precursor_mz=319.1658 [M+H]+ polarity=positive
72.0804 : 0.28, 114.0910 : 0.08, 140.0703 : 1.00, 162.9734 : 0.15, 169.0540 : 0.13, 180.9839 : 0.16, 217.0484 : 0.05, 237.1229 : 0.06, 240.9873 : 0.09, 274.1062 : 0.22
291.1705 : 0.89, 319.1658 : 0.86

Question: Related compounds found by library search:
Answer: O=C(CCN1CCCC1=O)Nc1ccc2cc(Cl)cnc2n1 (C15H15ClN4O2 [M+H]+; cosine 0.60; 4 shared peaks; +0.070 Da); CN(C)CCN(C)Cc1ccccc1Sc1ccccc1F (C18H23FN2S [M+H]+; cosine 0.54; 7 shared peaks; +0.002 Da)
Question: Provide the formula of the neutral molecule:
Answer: C17H22N2O4
Question: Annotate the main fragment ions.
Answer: 291.1705 C16H23N2O3+; 140.0703 C7H10NO2+; 72.0804 C4H10N+
Question: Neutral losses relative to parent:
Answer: CO (carbon monoxide) to 291.1705
Question: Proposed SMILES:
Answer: CCCOc1ccccc1N1C(=O)CC(N2CCOCC2)C1=O
Question: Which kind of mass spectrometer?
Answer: Orbitrap ID-X
Question: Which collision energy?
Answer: NCE 20
